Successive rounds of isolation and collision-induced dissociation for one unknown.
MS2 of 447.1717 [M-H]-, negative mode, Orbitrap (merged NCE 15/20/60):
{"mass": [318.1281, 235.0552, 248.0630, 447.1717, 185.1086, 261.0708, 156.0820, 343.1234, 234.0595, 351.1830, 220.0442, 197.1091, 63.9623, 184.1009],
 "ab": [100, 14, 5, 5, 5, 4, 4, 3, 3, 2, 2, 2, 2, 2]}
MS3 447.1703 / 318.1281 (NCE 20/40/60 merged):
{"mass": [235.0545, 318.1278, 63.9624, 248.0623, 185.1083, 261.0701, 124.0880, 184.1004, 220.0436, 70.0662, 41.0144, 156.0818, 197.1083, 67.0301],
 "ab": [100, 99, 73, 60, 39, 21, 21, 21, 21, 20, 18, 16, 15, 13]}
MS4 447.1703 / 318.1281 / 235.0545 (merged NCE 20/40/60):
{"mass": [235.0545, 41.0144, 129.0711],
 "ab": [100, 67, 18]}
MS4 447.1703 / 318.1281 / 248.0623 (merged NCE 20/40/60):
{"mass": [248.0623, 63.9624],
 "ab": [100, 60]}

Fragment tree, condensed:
C21H27N4O5S-, minus C5H7NO3 gives C16H20N3O2S-, minus C5H9N gives C11H11N2O2S-
C21H27N4O5S-, minus C5H7NO3 gives C16H20N3O2S-, minus C4H8N gives C12H12N2O2S-
{"formula": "C21H28N4O5S", "smiles": "COC(=O)C(C)NC(=O)N1CCCN(C2=NS(=O)(=O)C(c3ccc(C)cc3)=C2C)CC1", "name": "METHYL N-({4-[4-METHYL-5-(4-METHYLPHENYL)-1,1-DIOXIDO-3-ISOTHIAZOLYL]-1,4-DIAZEPAN-1-YL}CARBONYL)ALANINATE"}
